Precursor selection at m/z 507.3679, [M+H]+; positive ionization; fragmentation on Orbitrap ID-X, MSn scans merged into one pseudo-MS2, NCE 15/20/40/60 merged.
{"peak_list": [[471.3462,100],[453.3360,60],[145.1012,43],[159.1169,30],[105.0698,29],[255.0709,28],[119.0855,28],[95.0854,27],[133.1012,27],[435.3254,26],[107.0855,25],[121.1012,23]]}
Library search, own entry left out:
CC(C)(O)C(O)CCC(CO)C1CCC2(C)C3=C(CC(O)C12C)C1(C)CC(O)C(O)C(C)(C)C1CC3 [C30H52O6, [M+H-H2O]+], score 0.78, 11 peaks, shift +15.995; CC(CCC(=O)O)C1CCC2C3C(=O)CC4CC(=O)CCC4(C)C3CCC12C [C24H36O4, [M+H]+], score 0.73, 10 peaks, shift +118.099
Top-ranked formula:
C30H50O6
Neutral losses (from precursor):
H4O2 (two waters) to 471.3462
Pathway, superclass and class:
Terpenoids / Triterpenoids
Predicted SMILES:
CC1(C)CC2C3=CCC4C5(C)CCC(O)C(C)(CO)C5CCC4(C)C3(C)CC(O)C2(CO)C(O)C1O
Which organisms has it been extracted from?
Gymnema sylvestre, Camellia sasanqua and 4 more
